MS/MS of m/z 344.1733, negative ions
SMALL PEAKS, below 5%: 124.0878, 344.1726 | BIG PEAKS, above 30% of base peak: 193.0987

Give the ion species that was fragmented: [M-H]-. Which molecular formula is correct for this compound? C17H23N5O3. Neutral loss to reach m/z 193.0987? C7H9N3O. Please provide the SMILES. CCCn1nccc1NC(=O)N1CCCC1C(=O)NCc1ccco1. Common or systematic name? N2-[(furan-2-yl)methyl]-N1-(1-propyl-1H-pyrazol-5-yl)pyrrolidine-1,2-dicarboxamide. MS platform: Bruker timsTOF Pro 2. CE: 20 eV. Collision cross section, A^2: 190.4.
